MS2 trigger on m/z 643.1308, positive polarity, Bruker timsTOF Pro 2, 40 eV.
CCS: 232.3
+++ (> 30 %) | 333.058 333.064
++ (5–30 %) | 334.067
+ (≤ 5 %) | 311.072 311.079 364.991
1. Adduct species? [2M+Na]+
2. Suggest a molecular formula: C13H12F2N4OS
